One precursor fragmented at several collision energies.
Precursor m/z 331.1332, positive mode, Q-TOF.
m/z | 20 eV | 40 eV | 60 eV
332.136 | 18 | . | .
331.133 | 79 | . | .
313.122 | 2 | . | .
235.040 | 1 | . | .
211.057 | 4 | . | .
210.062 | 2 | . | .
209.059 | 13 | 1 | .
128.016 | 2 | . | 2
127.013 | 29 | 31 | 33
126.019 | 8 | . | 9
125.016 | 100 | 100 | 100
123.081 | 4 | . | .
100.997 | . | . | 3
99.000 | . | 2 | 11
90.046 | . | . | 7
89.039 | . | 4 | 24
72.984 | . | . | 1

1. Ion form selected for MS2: [M+H]+
2. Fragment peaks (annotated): 209.059 C9H10ClN4+, 125.016 C7H6Cl+, 89.039 C7H5+
3. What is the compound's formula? C17H19ClN4O
4. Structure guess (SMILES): O=C(Nc1ncn(Cc2ccc(Cl)cc2)n1)C1CC12CCCC2
5. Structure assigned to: N-{1-[(4-chlorophenyl)methyl]-1H-1,2,4-triazol-3-yl}spiro[2.4]heptane-1-carboxamide
